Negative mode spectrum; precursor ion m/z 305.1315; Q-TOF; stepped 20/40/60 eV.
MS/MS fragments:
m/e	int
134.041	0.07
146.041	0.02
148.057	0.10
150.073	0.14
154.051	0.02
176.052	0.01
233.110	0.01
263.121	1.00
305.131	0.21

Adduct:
[M-H]-
Composition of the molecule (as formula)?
C16H19FN2O3
SMILES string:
CC(=O)N1CCOCC1C(=O)Nc1ccc(C2CC2)c(F)c1
